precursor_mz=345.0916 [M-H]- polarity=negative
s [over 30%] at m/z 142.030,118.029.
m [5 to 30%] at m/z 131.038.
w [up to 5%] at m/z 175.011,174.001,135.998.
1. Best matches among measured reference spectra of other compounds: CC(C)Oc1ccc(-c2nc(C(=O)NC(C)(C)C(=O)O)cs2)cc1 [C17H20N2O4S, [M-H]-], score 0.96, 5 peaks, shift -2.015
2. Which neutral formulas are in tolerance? C17H18N2O4S (+0.4 ppm), C20H14F4O (+2.3 ppm), C13H11F5N6 (+6.8 ppm); 92 CHNOPSFCl formulas within 10 ppm
3. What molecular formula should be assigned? C17H18N2O4S
4. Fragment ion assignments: 175.011 C9H5NOS-
5. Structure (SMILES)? CC(C)Oc1ccc(-c2nc(C(=O)NC3(C(=O)O)CC3)cs2)cc1
6. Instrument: Bruker timsTOF Pro 2
7. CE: 60 eV
8. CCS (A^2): 202.8
